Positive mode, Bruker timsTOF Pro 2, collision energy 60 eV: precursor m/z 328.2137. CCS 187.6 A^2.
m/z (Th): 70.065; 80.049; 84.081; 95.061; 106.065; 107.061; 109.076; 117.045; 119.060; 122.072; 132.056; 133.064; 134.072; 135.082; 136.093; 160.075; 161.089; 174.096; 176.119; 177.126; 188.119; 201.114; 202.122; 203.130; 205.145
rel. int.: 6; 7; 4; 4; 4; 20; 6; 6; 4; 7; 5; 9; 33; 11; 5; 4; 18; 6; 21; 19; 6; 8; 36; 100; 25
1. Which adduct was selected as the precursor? [M+H]+
2. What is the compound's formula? C18H25N5O
3. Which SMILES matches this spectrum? O=C(NC1CC=CCC1)N1CCc2nnc(N3CCCC3)cc2C1
